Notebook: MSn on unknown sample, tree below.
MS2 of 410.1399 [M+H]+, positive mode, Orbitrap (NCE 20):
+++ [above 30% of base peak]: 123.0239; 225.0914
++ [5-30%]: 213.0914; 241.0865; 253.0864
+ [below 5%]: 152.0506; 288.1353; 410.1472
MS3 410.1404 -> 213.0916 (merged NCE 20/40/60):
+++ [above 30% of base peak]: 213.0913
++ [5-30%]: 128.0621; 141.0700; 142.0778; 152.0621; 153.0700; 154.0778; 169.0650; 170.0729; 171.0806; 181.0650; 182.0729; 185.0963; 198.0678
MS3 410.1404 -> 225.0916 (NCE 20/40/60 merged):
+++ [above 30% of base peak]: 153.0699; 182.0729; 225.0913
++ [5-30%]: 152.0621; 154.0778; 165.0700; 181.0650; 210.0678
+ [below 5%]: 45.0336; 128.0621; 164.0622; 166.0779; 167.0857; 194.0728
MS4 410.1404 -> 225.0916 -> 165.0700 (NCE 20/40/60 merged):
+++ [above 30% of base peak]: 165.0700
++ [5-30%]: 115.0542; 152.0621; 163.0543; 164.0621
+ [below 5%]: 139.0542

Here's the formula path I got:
C23H21FNO5+ -(C9H8FNO3)-> C14H13O2+
C23H21FNO5+ -(C8H8FNO3)-> C15H13O2+ -(C2H4O2)-> C13H9+
Question: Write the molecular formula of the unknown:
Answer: C23H20FNO5
Question: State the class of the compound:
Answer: Benzenoids / Naphthalenes
Question: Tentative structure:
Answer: c1(OCC2(C(=O)O)CN(C(=O)c3ccc(F)cc3)C2)ccc2cc(OC)ccc2c1
